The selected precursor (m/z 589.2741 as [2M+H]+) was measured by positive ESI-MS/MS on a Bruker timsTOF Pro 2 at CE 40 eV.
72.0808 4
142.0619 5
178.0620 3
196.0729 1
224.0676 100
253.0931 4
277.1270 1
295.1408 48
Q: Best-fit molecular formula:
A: C13H18N4O4
Q: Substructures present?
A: carboxylic acid, amide, lactam, pyrazole
Q: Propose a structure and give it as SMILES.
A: CC(C)N1CC(C(=O)Nc2ccn(CC(=O)O)n2)CC1=O
Q: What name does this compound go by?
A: 2-{3-[5-oxo-1-(propan-2-yl)pyrrolidine-3-amido]-1H-pyrazol-1-yl}acetic acid
